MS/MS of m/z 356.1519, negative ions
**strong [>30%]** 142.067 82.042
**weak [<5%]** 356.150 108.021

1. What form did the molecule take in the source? [M-H]-
2. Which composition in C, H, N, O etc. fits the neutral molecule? C21H19N5O
3. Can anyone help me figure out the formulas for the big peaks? 142.067 C10H8N-; 82.042 C3H4N3-
4. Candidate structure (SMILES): O=C(Nc1ccn(CCc2ccncc2)n1)Nc1cccc2ccccc12
5. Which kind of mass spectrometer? Bruker timsTOF Pro 2
6. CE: 20/40/60 eV combined
7. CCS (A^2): 198.1
